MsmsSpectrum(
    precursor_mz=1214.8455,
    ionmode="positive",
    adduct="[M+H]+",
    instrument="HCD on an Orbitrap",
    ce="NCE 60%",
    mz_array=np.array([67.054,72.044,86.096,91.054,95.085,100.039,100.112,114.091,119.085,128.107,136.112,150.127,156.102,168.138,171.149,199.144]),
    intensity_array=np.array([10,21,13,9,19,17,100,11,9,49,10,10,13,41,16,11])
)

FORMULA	C63H111N11O12
SMILES	C=CC=CCC(C)C(O)C1C(=O)NC(CC)C(=O)N(C)CC(=O)N(C)C(CC(C)C)C(=O)NC(C(C)C)C(=O)N(C)C(CC(C)C)C(=O)NC(C)C(=O)NC(C)C(=O)N(C)C(CC(C)C)C(=O)N(C)C(CC(C)C)C(=O)N(C)C(C(C)C)C(=O)N1C
NAME	Voclosporin
